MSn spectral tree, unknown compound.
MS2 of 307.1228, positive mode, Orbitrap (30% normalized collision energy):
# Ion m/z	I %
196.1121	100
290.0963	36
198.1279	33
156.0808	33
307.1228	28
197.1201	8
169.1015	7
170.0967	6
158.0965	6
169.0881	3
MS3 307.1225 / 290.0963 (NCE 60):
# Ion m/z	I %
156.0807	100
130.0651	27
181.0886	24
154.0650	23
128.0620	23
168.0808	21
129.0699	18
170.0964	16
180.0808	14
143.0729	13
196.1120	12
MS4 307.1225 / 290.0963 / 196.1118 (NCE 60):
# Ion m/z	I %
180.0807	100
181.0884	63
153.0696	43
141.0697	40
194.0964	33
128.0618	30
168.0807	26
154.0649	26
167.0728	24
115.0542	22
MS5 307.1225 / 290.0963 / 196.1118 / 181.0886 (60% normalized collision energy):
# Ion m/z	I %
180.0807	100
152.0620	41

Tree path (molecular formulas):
C14H19N4O2S+, minus H3N gives C14H16N3O2S+
Which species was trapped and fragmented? [M+H]+
Neutral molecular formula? C14H18N4O2S
Structural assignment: NS(=O)(=O)CCc1cn(-c2cccc3c2CCCC3)nn1
